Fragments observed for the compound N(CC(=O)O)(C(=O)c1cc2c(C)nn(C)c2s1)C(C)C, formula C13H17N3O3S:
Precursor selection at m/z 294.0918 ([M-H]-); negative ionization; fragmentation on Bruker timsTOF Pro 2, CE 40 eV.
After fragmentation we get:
"m/z","Intensität"
"94.983","10"
"127.034","5"
"136.011","28"
"149.018","17"
"150.026","100"
"151.034","98"
"153.049","10"
"164.004","20"
"165.048","8"
"179.028","14"
"194.052","7"
"250.102","29"
